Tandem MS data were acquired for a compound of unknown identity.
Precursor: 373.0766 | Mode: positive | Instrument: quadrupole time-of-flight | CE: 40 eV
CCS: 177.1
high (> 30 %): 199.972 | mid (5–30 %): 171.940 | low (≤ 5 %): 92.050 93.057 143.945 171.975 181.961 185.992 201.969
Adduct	[M+H]+
Formula	C15H21BrN2O4
Smiles	CCn1cc(Br)cc1C(=O)N(CCC(=O)O)C1CCOCC1
